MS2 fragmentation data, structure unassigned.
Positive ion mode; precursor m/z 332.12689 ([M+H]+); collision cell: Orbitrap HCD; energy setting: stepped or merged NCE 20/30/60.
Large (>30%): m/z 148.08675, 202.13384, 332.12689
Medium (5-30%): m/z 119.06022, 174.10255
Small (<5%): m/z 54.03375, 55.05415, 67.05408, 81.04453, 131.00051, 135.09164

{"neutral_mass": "331.1200", "precursor_ion": "C16H19ClN5O+", "fragments": "202.13384 C12H16N3+; 174.10255 C10H12N3+; 148.08675 C8H10N3+; 131.00051 C4H4ClN2O+; 119.06022 C7H7N2+", "formula": "C16H18ClN5O", "rdbe": "10", "groups": "aniline nitrogen; piperidine; pyrimidine; aryl chloride", "smiles": "Clc1cnc(OC2CCN(c3ccnc(C4CC4)n3)CC2)nc1"}
